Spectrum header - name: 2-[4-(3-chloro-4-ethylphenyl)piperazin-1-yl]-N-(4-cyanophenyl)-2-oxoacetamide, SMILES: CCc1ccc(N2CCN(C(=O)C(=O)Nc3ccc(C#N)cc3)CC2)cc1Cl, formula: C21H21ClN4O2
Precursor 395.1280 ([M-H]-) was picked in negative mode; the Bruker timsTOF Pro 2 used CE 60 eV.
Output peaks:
115.030, 9 <C7H3N2->; 117.046, 51 <C7H5N2->; 143.026, 100 <C8H3N2O->
